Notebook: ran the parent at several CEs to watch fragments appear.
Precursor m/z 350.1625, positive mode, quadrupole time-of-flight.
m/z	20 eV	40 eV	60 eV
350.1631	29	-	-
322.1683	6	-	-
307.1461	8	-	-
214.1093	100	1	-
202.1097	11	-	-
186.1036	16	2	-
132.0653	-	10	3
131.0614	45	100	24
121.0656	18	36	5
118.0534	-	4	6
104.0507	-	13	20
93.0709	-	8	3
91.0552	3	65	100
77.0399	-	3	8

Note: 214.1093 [C11H12N5+] is the top peak at low CE, replaced by 91.0552 [C7H7+] once the energy is high.
adduct	[M+H]+
fragments	214.1093 C11H12N5+, 202.1097 C10H12N5+, 121.0656 C8H9O+, 104.0507 C7H6N+, 91.0552 C7H7+
formula	C19H19N5O2
smiles	c1cccc(-c2nnnn2C2CC2)c1NC(=O)COc1ccccc1C
name	N-[2-(1-cyclopropyl-1H-1,2,3,4-tetrazol-5-yl)phenyl]-2-(2-methylphenoxy)acetamide
